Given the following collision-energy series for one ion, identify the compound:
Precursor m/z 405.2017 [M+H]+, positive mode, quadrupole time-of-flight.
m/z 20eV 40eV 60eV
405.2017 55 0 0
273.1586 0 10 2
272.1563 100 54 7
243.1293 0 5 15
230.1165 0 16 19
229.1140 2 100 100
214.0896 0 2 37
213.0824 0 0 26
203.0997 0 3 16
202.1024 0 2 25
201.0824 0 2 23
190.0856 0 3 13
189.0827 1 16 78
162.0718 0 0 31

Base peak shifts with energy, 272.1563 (C16H19FN3+) first, then 229.1140 (C14H14FN2+) at the top of the ramp.
FRAGMENTS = 272.1563 C16H19FN3+; 243.1293 C15H16FN2+; 229.1140 C14H14FN2+; 213.0824 C13H10FN2+; 203.0997 C12H12FN2+; 202.1024 C13H13FN+; 201.0824 C12H10FN2+; 189.0827 C11H10FN2+
FORMULA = C20H23F3N6
SMILES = CC1(C)Cc2c(cnn2-c2ccccc2F)CN(Cc2ncnn2CC(F)F)C1
